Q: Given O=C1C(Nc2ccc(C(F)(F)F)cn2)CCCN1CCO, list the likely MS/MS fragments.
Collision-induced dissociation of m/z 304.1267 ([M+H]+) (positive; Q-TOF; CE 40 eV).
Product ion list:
strong (>30%): 114.092
medium (5-30%): 243.074 215.080 215.043 124.076 70.065
weak (<5%): 286.116 200.056 187.048 146.022 142.087 106.065 96.081
CCS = 164.9
